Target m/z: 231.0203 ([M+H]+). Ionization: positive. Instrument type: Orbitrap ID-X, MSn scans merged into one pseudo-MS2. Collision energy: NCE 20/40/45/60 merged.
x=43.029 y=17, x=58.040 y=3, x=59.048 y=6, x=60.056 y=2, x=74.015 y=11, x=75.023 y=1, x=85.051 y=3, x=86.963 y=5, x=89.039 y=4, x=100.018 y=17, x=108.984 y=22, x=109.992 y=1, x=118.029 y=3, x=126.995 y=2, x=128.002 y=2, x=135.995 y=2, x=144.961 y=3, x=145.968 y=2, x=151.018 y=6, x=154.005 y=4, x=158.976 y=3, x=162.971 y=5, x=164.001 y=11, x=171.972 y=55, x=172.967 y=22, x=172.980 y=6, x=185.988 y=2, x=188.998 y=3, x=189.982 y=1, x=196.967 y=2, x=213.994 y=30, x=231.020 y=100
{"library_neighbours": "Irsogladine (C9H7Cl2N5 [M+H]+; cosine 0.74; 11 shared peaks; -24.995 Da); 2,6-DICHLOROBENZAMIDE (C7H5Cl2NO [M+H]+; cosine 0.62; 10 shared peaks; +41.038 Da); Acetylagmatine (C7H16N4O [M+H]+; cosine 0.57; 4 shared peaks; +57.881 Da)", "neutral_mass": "230.0126", "candidate_formulas": "C5H11ClN2O4S (+0.9 ppm), C8H8Cl2N4 (+1.8 ppm), C13H7ClO2 (-1.9 ppm), C9H5F3N2S (+2.0 ppm), C6H7ClN6S (-4.9 ppm); 13 CHNOPSFCl formulas within 5 ppm", "formula": "C8H8Cl2N4", "fragments": "213.994 C8H6Cl2N3+, 172.980 C7H5Cl2N+, 171.972 C7H4Cl2N+, 108.984 C6H2Cl+, 100.018 C7H2N+, 74.015 C6H2+, 59.048 CH5N3+, 43.029 CH3N2+", "smiles": "NC(N)=NN=Cc1cccc(Cl)c1Cl"}
